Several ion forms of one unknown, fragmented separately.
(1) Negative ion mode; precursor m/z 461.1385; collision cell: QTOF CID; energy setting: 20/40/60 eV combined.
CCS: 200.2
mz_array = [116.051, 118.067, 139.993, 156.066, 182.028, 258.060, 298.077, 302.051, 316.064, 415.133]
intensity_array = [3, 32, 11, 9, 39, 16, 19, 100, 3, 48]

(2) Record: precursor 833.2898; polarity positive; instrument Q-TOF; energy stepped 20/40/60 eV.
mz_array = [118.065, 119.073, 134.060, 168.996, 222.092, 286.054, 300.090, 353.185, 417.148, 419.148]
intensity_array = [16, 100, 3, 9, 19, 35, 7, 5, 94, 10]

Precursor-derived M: 416.1403 from 461.1385 as [M+HCOO]-; 416.1413 from 833.2898 as [2M+H]+.
formula: C21H24N2O5S
fragments: from the [M+HCOO]- precursor, 415.133 C21H23N2O5S-, 302.051 C15H12NO4S-, 298.077 C13H16NO5S-, 182.028 C8H8NO2S-, 118.067 C8H8N-
smiles: CC(C)CNC(=O)COC(=O)c1cccc(S(=O)(=O)N2CCc3ccccc32)c1
name: [(2-methylpropyl)carbamoyl]methyl 3-(2,3-dihydro-1H-indole-1-sulfonyl)benzoate
